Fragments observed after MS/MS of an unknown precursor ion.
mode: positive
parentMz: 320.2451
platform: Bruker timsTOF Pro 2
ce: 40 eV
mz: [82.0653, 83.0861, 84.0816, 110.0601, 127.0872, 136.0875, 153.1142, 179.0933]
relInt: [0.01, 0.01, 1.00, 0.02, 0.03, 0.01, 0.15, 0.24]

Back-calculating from [M+H]+, 320.2451 - 1.0073 yields a neutral mass of 319.2378 Da.
How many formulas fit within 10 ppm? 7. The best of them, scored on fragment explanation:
C14H30FN5O2 -1.7 ppm, 99%
C17H29N5O +1.9 ppm, 100%
C15H34N3O2P -3.3 ppm, 98%
C17H37NS2 +3.4 ppm, 85%
Highest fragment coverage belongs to C17H29N5O, which deviates by +1.9 ppm and has RDBE 6.
Annotated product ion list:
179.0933 C8H11N4O+, loss of C9H19N
153.1142 C7H13N4+, loss of C10H17NO
84.0816 C5H10N+, loss of C12H20N4O; tetrahydropyridinium (piperidine type)
Each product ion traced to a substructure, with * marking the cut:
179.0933 *C(=O)N1CCCC(n2cncn2)C1
153.1142 *N1CCCC(n2cncn2)C1
84.0816 *C1CCCN(*)C1
These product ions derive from CC(C)C1CCC(NC(=O)N2CCCC(n3cncn3)C2)CC1, molecular formula C17H29N5O.
